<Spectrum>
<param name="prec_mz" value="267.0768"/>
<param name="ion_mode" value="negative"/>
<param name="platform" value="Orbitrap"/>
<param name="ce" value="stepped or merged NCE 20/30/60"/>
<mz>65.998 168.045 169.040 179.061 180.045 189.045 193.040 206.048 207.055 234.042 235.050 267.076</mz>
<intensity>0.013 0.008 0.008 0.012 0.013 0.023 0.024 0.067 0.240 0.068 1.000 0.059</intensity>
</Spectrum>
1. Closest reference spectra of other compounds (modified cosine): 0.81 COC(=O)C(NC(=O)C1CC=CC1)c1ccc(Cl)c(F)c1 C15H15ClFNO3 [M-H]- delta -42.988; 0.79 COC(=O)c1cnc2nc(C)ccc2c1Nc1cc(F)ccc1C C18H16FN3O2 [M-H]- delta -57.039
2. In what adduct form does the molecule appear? [M-H]-
3. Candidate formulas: C11H16F3O2P (+0.3 ppm), C15H12N2O3 (-2.7 ppm), C15H15ClF2 (+3.9 ppm); 14 CHNOPSFCl formulas within 5 ppm
4. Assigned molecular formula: C15H12N2O3
5. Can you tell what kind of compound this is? Organoheterocyclic compounds > Isoquinolines and derivatives > Isoquinolones and derivatives
6. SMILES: O=C(OC)c1[nH]c(=O)c2ccccc2c1-c1ccc[nH]1
